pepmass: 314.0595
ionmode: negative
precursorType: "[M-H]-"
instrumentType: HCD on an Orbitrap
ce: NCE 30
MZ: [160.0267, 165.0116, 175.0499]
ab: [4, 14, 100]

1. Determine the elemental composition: C15H13N3O3S
2. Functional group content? amide, methoxy, benzene ring, thiophene
3. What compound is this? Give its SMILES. COc1ccccc1C(=O)Nc1nnc(Cc2cccs2)o1
